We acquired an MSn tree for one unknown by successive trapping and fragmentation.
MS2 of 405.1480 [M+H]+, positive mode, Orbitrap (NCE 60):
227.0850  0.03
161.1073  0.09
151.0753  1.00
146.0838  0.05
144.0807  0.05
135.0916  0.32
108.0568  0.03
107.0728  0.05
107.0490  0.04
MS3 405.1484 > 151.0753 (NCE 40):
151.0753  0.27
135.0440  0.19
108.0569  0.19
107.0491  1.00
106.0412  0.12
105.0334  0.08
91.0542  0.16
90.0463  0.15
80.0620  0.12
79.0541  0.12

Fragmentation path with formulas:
C20H25N2O5S+ -(C11H14N2O3S)-> C9H11O2+
{"formula": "C20H24N2O5S", "smiles": "COc1ccc(CC(=O)Nc2cc(N3CCCS3(=O)=O)ccc2C)cc1OC"}
